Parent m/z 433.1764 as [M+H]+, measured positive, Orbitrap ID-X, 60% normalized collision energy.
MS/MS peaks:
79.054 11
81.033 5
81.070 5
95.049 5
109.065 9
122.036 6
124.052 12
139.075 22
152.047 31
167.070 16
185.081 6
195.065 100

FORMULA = C22H25FN2O6
SMILES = COc1cc(C(=O)OCC(=O)N2CCN(c3ccccc3F)CC2)cc(OC)c1OC
NAME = 2-[4-(2-FLUOROPHENYL)PIPERAZIN-1-YL]-2-OXOETHYL 3,4,5-TRIMETHOXYBENZOATE
